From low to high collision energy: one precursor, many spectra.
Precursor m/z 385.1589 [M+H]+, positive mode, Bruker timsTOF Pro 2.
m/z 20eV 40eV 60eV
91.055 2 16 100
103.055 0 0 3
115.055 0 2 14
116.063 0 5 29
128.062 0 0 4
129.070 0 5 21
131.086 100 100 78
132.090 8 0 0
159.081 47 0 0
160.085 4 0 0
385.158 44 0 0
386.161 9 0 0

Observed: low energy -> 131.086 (C10H11+) base peak; high energy -> 91.055 (C7H7+) base peak.
Question: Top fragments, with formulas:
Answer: 159.081 C11H11O+; 131.086 C10H11+; 129.070 C10H9+; 116.063 C9H8+; 115.055 C9H7+; 91.055 C7H7+
Question: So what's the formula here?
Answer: C21H24N2O3S
Question: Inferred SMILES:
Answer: Cc1ccccc1C1(C(=O)N2CCN(S(C)(=O)=O)c3ccccc3C2)CC1
